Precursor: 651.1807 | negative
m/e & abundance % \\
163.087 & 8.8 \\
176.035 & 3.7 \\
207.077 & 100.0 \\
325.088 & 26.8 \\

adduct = [2M-H]-
neutral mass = 326.0936
formula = C14H18N2O5S
fragments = 207.077 C10H11N2O3-, 176.035 C9H6NO3-, 163.087 C9H11N2O-
smiles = CN(C(=O)NCc1cccc(C(=O)O)c1)C1CCS(=O)(=O)C1
name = 3-({[(1,1-dioxo-1lambda6-thiolan-3-yl)(methyl)carbamoyl]amino}methyl)benzoic acid
instrument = Bruker timsTOF Pro 2
collision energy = 40 eV
ccs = 246.3
